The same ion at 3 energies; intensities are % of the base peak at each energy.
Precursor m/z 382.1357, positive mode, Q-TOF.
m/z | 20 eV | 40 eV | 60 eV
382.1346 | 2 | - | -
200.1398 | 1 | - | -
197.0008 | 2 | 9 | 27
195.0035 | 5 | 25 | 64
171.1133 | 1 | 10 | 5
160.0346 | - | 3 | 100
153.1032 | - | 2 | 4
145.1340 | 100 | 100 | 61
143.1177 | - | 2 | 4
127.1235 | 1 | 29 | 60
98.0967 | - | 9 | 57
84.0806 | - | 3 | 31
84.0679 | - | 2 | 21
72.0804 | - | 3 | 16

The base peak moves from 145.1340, C7H17N2O+, at the lowest energy to 160.0346, C10H8S+, at the highest.
Anyone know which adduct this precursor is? [M+H]+
Assign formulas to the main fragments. 195.0035 C10H8ClS+; 160.0346 C10H8S+; 145.1340 C7H17N2O+; 127.1235 C7H15N2+; 98.0967 C6H12N+; 84.0806 C5H10N+; 84.0679 C4H8N2+; 72.0804 C4H10N+
Elemental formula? C18H24ClN3O2S
Structure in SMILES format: Cc1c(CNC(=O)N2CCN(CC(C)O)CC2)sc2ccc(Cl)cc12
